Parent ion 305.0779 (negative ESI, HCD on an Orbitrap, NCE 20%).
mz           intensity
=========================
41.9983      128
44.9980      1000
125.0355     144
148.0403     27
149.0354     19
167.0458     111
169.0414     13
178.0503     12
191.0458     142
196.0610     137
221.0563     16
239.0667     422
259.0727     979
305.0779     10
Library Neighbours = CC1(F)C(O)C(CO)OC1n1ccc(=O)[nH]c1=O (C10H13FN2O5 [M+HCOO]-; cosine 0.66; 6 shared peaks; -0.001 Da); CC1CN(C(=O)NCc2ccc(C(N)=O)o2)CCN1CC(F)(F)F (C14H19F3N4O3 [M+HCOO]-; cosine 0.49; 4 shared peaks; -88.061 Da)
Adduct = [M+HCOO]-
Candidate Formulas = C13H12N2O4 (0.0 ppm), C7H18Cl2N4O2 (-3.8 ppm), C10H13FN2O5 (-4.4 ppm); 12 CHNOPSFCl formulas within 5 ppm
Formula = C10H13FN2O5
Precursor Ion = C11H14FN2O7-
Fragments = 259.0727 C10H12FN2O5-, 239.0667 C10H11N2O5-, 125.0355 C5H5N2O2-
Diagnostic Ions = 41.9983 = cyanate
Class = Nucleosides, nucleotides, and analogues > Pyrimidine nucleosides > Pyrimidine 2-deoxyribonucleosides
Smiles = Cc1cn(C2OC(CO)C(O)C2F)c(=O)[nH]c1=O
Name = Clevudine
